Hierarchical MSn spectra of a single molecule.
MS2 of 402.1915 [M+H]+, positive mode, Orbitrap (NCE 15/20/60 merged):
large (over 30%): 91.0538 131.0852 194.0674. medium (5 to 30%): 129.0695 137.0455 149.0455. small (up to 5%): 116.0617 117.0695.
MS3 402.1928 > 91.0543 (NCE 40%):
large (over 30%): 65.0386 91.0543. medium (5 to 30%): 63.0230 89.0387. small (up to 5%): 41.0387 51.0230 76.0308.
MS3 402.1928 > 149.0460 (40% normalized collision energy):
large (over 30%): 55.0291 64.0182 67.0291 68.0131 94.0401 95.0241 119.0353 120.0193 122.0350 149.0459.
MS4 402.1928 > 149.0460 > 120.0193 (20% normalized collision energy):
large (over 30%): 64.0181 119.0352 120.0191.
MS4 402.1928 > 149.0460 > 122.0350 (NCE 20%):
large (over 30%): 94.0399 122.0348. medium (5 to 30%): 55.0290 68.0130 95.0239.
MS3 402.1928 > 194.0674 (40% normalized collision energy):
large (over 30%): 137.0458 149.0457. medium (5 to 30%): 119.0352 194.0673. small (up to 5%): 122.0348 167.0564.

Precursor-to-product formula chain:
C23H24N5O2+ -(C16H17N5O2)-> C7H7+
C23H24N5O2+ -(C17H19NO)-> C6H5N4O+ -(CH3N)-> C5H2N3O+
C23H24N5O2+ -(C17H19NO)-> C6H5N4O+ -(CHN)-> C5H4N3O+
C23H24N5O2+ -(C16H16)-> C7H8N5O2+
Question: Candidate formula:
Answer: C23H23N5O2
Question: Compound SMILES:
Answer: C(CCc1ccccc1)C(NC(=O)Cn1ncc2c(=O)[nH]cnc21)c1ccccc1
